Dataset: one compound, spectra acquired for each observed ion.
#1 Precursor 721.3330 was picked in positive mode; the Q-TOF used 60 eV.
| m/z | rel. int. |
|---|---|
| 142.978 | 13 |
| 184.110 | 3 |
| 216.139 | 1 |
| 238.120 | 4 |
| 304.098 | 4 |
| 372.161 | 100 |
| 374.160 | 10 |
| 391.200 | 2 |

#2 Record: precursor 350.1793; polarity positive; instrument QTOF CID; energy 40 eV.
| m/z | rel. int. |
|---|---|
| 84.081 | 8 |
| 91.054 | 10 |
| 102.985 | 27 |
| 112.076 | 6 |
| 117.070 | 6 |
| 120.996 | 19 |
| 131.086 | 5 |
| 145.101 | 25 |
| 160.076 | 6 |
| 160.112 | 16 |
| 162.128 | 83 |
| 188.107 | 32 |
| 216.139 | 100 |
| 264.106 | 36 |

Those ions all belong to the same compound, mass 349.1719 from 721.3330 as [2M+Na]+, 349.1720 from 350.1793 as [M+H]+.
Q: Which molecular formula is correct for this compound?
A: C19H27NO3S
Q: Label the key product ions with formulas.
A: from the [M+H]+ precursor, 264.106 C14H18NO2S+, 216.139 C14H18NO+, 188.107 C12H14NO+, 162.128 C11H16N+, 102.985 C3H3O2S+
Q: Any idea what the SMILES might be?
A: O=C(CCS(=O)(=O)C1CCCC1)N1CCC(c2ccccc2)CC1
